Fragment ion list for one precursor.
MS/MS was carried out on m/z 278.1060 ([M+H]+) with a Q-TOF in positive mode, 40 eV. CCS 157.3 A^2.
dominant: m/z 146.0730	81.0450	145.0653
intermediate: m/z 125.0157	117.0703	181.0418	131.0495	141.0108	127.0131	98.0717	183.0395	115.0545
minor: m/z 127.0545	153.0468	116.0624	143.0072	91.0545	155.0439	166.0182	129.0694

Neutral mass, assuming [M+H]+: 278.1060 - 1.0073 = 277.0987 Da.
Accurate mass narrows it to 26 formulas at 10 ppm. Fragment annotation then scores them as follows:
C9H13F2N5O3 +0.3 ppm, 88%
C14H16ClN3O +1.9 ppm, 94%
C13H16N3O2P +2.6 ppm, 94%
C12H15N5OS -3.6 ppm, 86%
Fragment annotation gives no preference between C14H16ClN3O and C13H16N3O2P; C14H16ClN3O is the formula (+1.9 ppm, RDBE 8).
Formulas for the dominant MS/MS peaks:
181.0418 C10H10ClO+, loss of C4H7N3
145.0653 C10H9O+, loss of C4H8ClN3
141.0108 C7H6ClO+, loss of C7H11N3
131.0495 C9H7O+, loss of C5H10ClN3
125.0157 C7H6Cl+, loss of C7H11N3O; chlorobenzyl
117.0703 C9H9+, loss of C5H8ClN3O
81.0450 C4H5N2+, loss of C10H12ClNO
Annotated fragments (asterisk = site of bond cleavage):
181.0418 *C1CCCOc2c(Cl)cccc21
145.0653 *c1cccc2c1OCCCC2*
141.0108 *COc1c(*)cccc1Cl
81.0450 *Cc1ncc[nH]1
It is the C14H16ClN3O compound drawn as Clc1cccc2c1OCCCC2NCc1ncc[nH]1.
